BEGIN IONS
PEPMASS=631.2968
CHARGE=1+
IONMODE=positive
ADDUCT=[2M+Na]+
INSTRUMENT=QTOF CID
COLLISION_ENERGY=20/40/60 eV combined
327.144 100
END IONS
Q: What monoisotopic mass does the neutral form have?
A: 304.1535
Q: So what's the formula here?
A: C15H20N4O3
Q: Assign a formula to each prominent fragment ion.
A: 327.144 C15H20N4NaO3+
